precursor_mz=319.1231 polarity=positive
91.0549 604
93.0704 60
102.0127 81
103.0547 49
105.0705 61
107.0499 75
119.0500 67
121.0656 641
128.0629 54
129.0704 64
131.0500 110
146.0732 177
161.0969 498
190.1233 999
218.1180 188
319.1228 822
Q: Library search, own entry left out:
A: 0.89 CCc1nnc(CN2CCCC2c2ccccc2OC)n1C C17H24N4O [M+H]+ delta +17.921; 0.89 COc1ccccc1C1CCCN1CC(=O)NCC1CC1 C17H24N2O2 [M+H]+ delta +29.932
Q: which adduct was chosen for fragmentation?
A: [M+H]+
Q: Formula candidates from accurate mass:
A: C23H14N2 (+0.4 ppm), C15H18N4O2S (+2.4 ppm), C12H16F6N2O (-2.7 ppm), C12H16F2N4O4 (+5.9 ppm); 59 CHNOPSFCl formulas within 10 ppm
Q: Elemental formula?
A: C15H18N4O2S
Q: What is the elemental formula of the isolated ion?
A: C15H19N4O2S+
Q: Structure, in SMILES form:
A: COc1ccccc1C1CCCN1CC(=O)Nc1nncs1
Q: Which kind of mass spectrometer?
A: Bruker timsTOF Pro 2
Q: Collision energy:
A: stepped 20/40/60 eV
Q: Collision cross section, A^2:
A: 171.8
